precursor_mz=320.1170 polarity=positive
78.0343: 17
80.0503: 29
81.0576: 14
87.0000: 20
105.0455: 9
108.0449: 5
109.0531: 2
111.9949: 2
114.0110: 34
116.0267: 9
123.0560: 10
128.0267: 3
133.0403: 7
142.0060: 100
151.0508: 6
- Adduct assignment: [M+H]+
- Molecular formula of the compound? C16H18ClN3O2
- Main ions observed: 142.0060 C6H5ClNO+, 114.0110 C5H5ClN+, 80.0503 C5H6N+
- Which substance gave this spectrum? 4-chloro-N-{[2-(cyclopropylmethoxy)pyridin-4-yl]methyl}-1-methyl-1H-pyrrole-2-carboxamide
- Which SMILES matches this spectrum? Cn1cc(Cl)cc1C(=O)NCc1ccnc(OCC2CC2)c1
- Which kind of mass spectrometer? Bruker timsTOF Pro 2
- CE: 60 eV
- CCS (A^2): 179.6
